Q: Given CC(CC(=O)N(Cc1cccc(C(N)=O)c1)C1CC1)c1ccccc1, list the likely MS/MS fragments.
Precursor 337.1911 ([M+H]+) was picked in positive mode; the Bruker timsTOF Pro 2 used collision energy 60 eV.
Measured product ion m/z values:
134.060 999 C8H8NO+
116.050 89 C8H6N+
106.066 729 C7H8N+
105.070 887 C8H9+
103.055 180 C8H7+
91.055 237 C7H7+
79.055 437 C6H7+
77.039 367 C6H5+
CCS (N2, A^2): 179.6
